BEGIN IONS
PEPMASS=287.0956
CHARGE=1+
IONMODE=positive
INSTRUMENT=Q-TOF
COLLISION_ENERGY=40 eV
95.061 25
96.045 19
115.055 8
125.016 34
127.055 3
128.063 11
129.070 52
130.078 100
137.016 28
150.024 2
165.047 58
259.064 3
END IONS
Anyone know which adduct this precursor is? [M+H]+. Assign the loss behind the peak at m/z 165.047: C6H6N2O. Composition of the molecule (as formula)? C16H15ClN2O. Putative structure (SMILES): O=C(Nc1ccncc1)C1(c2ccccc2Cl)CCC1.
